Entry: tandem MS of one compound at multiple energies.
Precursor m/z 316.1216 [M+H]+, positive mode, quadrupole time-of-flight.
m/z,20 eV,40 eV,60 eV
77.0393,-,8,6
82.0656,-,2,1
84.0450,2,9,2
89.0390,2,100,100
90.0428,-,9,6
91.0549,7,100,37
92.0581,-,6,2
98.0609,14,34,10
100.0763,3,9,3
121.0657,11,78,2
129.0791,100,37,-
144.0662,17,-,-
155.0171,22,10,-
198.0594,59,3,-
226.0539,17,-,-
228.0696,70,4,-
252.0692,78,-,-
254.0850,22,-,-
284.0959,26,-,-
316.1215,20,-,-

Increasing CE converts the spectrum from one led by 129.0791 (C6H11NO2+) to one led by 89.0390 (C7H5+).
Which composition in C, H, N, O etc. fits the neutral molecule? C14H21NO5S. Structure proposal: C(OC)c1cccc(S(=O)(=O)N2CCOC(COC)C2)c1.
